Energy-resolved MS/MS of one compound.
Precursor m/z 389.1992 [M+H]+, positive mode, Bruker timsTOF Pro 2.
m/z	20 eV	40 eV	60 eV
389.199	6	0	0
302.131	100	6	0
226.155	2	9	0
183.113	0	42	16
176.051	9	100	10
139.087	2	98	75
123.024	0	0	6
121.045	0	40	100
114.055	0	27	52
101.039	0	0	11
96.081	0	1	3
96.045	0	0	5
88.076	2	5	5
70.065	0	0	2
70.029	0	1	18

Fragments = 302.131 C16H17FN3O2+, 176.051 C10H7FNO+, 139.087 C7H11N2O+, 114.055 C5H8NO2+, 70.029 C3H4NO+
Formula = C20H25FN4O3
Smiles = O=C(NC1CCN(Cc2ncc(-c3cccc(F)c3)o2)CC1)N1CCOCC1
